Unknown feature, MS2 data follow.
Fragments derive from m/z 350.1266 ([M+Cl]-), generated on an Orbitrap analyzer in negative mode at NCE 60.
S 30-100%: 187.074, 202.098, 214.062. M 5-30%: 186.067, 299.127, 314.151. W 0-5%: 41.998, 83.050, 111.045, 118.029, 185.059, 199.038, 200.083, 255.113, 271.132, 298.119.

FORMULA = C17H21N3O3
SMILES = COc1cccc(-c2cc(NC(=O)C3CCOCC3)n(C)n2)c1
